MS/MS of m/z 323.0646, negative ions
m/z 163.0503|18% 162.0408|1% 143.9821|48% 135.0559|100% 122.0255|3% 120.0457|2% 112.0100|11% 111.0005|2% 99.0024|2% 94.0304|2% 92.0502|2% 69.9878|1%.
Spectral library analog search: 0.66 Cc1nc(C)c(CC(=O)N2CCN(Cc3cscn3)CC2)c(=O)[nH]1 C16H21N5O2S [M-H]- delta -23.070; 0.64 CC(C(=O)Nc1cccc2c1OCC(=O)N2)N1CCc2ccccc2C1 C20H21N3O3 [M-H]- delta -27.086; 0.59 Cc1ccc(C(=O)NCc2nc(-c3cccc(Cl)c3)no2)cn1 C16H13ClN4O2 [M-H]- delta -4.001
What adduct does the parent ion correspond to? [M-H]-
Mass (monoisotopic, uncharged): 324.0715
Write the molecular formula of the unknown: C13H16N4O2S2
Parent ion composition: C13H15N4O2S2-
Q: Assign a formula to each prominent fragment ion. 163.0503 C8H7N2O2-, 143.9821 C4H4N2S2-, 135.0559 C7H7N2O-, 112.0100 C4H4N2S-
Key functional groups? amide; thioether; thiazole; pyrimidine
Structure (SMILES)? CSc1sc(NC(=O)Cc2c(C)nc(C)[nH]c2=O)nc1C
Which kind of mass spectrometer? Bruker timsTOF Pro 2
Collision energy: 60 eV
CCS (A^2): 252.8
